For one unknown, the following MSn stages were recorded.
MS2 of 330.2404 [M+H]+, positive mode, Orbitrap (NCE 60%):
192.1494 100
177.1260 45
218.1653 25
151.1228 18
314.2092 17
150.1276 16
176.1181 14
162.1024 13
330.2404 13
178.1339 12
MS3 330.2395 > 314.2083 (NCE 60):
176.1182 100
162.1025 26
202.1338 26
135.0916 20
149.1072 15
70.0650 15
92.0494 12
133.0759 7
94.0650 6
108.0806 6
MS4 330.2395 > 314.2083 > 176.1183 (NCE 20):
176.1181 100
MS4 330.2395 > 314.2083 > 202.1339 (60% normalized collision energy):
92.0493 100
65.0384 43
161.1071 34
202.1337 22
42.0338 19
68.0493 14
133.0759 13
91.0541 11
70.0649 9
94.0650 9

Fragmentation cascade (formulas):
C17H28N7+ -(CH4)-> C16H24N7+ -(C6H10N4)-> C10H14N3+
C17H28N7+ -(CH4)-> C16H24N7+ -(C4H8N4)-> C12H16N3+
Q: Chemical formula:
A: C17H27N7
Q: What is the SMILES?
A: Cc1nc(N2CCN(CCn3nccn3)CC2)cc(C(C)(C)C)n1
